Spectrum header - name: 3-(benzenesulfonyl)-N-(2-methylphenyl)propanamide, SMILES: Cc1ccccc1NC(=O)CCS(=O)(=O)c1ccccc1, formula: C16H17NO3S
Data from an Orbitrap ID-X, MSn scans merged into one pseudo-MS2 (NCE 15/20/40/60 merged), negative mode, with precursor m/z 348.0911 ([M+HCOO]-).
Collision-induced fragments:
<peaks>
* mass=141.0016 rel=1.00
* mass=302.0856 rel=0.31
* mass=63.9624 rel=0.26
* mass=93.0346 rel=0.05
* mass=44.9978 rel=0.02
</peaks>
